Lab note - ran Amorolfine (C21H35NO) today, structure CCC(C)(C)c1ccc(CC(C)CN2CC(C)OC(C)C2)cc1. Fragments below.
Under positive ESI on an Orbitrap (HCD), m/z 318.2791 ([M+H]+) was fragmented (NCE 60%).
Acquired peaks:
Abundant, 30-100%: 105.070, 132.093, 161.132, 98.096
Less abundant, 5-30%: 119.085, 91.054, 71.085, 43.054, 117.070, 41.038, 130.122, 133.101, 116.107, 70.065, 146.109, 131.085
Low abundance, 0-5%: 59.049, 56.049, 159.117, 72.080
